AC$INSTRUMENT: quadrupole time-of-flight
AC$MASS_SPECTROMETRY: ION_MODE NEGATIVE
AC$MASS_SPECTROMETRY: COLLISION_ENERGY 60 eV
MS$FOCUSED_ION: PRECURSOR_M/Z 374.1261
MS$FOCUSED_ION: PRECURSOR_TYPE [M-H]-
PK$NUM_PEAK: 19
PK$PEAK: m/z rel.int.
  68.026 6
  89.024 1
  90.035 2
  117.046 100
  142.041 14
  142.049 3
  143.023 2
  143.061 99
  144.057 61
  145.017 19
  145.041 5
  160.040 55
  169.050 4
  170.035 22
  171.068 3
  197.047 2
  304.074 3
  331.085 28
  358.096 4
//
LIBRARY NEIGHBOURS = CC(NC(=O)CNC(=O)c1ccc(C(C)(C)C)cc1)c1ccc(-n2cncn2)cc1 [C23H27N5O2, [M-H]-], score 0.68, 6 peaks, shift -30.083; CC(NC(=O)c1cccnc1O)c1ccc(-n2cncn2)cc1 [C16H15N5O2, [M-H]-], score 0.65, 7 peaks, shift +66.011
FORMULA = C20H17N5O3
SMILES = CC(NC(=O)c1ccc2c(c1)C(=O)N(C)C2=O)c1ccc(-n2cncn2)cc1
